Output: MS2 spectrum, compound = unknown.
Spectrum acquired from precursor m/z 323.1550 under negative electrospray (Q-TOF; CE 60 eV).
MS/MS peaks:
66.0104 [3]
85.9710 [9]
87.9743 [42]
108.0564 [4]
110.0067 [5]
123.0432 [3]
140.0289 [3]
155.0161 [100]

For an [M-H]- ion, the uncharged species has mass 323.1550 + 1.0073 = 324.1623 Da.
Q: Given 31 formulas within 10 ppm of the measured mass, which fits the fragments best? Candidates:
C15H24N4O2S +0.9 ppm, 100%
C12H25FN4O3S -2.7 ppm, 100%
C12H22F2N4O4 +4.2 ppm, 70%
C13H29N2O3PS -4.2 ppm, 100%
C11H20N10S +9.1 ppm, 70%
Parsimony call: C15H24N4O2S (+0.9 ppm, RDBE 6) beats C12H25FN4O3S, which covers the fragments equally but needs more heteroatom kinds.
Sub-formulas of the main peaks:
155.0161 C7H7O2S-, loss of C8H16N4
108.0564 C5H6N3-, loss of C10H17NO2S
85.9710 C2NOS-, loss of C13H23N3O
Substructures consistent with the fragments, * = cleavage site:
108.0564 *c1n[nH]c(C2CC2)n1
Our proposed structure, CC1CCCC(NC(=O)C[S+]([O-])c2n[nH]c(C3CC3)n2)C1C, matches the formula C15H24N4O2S.
